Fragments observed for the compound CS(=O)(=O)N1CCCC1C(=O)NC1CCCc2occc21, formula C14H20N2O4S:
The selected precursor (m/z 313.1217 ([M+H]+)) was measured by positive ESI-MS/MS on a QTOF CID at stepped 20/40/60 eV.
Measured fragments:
158.9905  76, 148.0426  177, 121.0651  999, 103.0547  82, 95.0288  81, 77.0388  59,
70.0658  46
Ion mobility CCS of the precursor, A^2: 167.6
